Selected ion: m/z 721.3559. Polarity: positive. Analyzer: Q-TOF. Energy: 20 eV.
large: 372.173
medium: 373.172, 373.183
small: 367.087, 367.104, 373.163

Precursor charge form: [2M+Na]+. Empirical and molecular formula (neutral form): C18H27N3O2S. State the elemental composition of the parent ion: C36H54N6NaO4S2+.
